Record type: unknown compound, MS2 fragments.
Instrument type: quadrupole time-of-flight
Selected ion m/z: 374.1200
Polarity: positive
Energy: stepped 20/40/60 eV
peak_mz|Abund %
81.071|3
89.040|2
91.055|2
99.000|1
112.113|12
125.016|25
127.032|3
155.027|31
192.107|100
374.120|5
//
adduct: [M+H]+
formula: C17H24ClNO4S
smiles: COc1ccc(Cl)cc1CC(=O)N(C)C1CCCCC1S(C)(=O)=O
name: 2-(5-chloro-2-methoxyphenyl)-N-(2-methanesulfonylcyclohexyl)-N-methylacetamide
